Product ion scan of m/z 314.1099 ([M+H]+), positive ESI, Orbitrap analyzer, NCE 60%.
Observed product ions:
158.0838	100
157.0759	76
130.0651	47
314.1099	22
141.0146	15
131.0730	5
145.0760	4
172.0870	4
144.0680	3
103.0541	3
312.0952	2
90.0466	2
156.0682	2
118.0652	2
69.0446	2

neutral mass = 313.1027
fragments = 172.0870 C10H10N3+; 158.0838 C10H10N2+; 157.0759 C10H9N2+; 145.0760 C9H9N2+; 141.0146 C7H3F2O+
formula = C17H13F2N3O
rdbe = 12
smiles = C(=O)(NCc1ccc(-n2ccnc2)cc1)c1ccc(F)c(F)c1
name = 3,4-DIFLUORO-N-{[4-(1H-IMIDAZOL-1-YL)PHENYL]METHYL}BENZAMIDE
